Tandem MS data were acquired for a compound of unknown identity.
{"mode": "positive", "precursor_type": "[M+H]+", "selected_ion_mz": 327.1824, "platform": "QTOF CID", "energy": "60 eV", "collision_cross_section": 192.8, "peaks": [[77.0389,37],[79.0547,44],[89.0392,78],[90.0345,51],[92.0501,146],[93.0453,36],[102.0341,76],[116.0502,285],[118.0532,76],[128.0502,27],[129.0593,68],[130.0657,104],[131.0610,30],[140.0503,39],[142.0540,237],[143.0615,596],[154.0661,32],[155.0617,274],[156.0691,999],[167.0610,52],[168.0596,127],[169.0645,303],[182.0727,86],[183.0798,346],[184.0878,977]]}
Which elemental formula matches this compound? C18H22N4O2. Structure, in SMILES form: c1(C(=O)NCC(O)C2CCC2)cccc(Nc2ccc(C)nn2)c1.
